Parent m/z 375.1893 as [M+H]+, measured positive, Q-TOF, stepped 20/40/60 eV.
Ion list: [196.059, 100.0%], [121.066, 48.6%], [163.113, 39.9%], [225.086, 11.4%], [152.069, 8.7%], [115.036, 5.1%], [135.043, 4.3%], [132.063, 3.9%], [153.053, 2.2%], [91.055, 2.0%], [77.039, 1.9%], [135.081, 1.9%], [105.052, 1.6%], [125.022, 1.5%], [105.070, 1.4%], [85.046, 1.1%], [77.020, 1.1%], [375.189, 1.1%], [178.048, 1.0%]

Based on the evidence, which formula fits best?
C18H25F3N2O3
Write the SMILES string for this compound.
CCCOc1ccc(CNC(=O)N2CCC(O)(C(F)(F)F)CC2)c(C)c1
